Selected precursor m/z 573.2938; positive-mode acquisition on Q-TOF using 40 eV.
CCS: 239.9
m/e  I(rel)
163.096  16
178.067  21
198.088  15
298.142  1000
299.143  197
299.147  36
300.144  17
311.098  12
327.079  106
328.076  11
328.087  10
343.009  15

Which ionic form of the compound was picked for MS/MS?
[2M+Na]+
Mass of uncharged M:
275.1521
Formula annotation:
C16H21NO3
PRECURSOR_FORMULA:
C32H42N2NaO6+
Which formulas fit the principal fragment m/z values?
298.142 C16H21NNaO3+
What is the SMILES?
COc1cccc(C2(C(=O)N3CC(O)C3)CCCC2)c1
Q: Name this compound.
1-[1-(3-methoxyphenyl)cyclopentanecarbonyl]azetidin-3-ol
